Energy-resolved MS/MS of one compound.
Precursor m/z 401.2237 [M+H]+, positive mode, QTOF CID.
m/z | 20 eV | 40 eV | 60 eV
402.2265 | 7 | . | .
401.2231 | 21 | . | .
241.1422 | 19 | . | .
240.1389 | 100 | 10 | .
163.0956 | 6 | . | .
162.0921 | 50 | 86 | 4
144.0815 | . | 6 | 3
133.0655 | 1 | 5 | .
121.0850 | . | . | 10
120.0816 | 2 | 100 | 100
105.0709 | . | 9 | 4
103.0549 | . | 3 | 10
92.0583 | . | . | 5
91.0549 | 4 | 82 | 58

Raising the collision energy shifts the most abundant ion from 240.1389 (C16H18NO+) to 120.0816 (C8H10N+).
- Key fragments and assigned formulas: 240.1389 C16H18NO+, 162.0921 C10H12NO+, 120.0816 C8H10N+, 91.0549 C7H7+
- What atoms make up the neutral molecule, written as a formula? C26H28N2O2
- Suggested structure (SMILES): O=C(C)Nc1cccc(C(C)N(Cc2ccccc2)C(=O)CCc2ccccc2)c1
